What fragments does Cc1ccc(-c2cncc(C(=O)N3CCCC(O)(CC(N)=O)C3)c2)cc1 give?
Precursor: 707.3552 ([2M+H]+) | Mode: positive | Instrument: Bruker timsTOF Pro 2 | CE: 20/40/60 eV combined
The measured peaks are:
LARGE, 30-100%: 354.182 [C20H24N3O3+]
MEDIUM, 5-30%: 196.075 [C13H10NO+]; 319.146 [C20H19N2O2+]; 336.169 [C20H22N3O2+]
SMALL, 0-5%: 141.104 [C7H13N2O+]
